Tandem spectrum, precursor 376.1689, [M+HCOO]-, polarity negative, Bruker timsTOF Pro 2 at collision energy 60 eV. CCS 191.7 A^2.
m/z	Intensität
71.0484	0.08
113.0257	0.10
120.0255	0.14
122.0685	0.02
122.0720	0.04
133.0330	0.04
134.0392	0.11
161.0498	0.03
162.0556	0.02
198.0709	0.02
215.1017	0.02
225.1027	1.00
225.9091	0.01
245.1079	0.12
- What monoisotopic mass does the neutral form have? 331.1696
- Looking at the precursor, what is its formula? C19H23FN3O4-
- Annotated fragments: 225.1027 C14H13N2O-, 134.0392 C8H5FN-, 133.0330 C8H4FN-, 120.0255 C7H3FN-, 71.0484 C4H7O-
- What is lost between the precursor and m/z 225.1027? C5H10FNO3
- Write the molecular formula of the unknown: C18H22FN3O2
- Unsaturation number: 9
- Substructures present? amide; alcohol; tertiary amine; nitrile; benzene ring; piperidine; aryl fluoride
- Structure, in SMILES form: N#Cc1cc(F)ccc1CN1CCC(C(O)C(=O)NC2CC2)CC1
